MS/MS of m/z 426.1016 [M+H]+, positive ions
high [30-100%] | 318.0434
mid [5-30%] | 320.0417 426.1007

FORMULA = C22H19NO6S
FRAGMENTS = 318.0434 C15H12NO5S+
SMILES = COc1ccc(C2c3c(oc4ccccc4c3=O)C(=O)N2C2CCS(=O)(=O)C2)cc1
INSTRUMENT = Bruker timsTOF Pro 2
COLLISION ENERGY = 20 eV
CCS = 197.9
